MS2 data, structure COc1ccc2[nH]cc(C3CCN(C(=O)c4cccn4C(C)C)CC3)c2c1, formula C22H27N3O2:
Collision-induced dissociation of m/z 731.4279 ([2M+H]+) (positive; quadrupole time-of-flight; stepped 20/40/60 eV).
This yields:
94.029: 6, 136.076: 83, 212.108: 4, 229.097: 3, 231.150: 2, 257.128: 7, 366.217: 100
CCS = 264.0
